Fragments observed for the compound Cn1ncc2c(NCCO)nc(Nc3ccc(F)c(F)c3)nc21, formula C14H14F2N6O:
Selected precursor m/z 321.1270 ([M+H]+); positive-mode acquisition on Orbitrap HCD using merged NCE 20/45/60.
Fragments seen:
321.1270 : 999 C14H15F2N6O+ / 303.1165 : 227 C14H13F2N6+ / 260.0740 : 151 C12H8F2N5+ / 123.0665 : 108 / 121.0509 : 103 / 44.0495 : 101 C2H6N+ / 167.0928 : 95 / 146.0462 : 82 C6H4N5+ / 124.0505 : 72 / 148.0619 : 57 C6H6N5+ / 277.1009 : 44 C12H11F2N6+ / 94.0400 : 42 / 128.0307 : 24 C6H4F2N+ / 235.0790 : 22 / 261.0581 : 21 / 149.0822 : 20
